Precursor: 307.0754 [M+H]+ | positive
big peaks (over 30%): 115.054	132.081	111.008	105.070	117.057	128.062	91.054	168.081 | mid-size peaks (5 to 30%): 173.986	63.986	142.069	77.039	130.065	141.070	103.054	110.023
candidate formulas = C14H14N2O4S (+2.3 ppm), C10H13F2N4O3P (-4.0 ppm), C9H21Cl2N2O3P (+4.7 ppm), C13H17Cl2FN2O (-6.8 ppm), C14H11FN2O5 (+9.6 ppm); 70 CHNOPSFCl formulas within 10 ppm
formula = C14H14N2O4S
fragments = 173.986 C5H4NO4S+, 168.081 C12H10N+, 132.081 C9H10N+, 117.057 C8H7N+, 115.054 C9H7+, 105.070 C8H9+, 91.054 C7H7+, 63.986 H2NOS+
diagnostic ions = 91.054 = benzyl/tropylium; 77.039 = phenyl
smiles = O=S(N)(=O)c1ccc(C(=O)N2CCc3ccccc3C2)o1
name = 5-(1,2,3,4-tetrahydroisoquinoline-2-carbonyl)furan-2-sulfonamide
instrument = Bruker timsTOF Pro 2
collision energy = 60 eV
ccs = 172.0
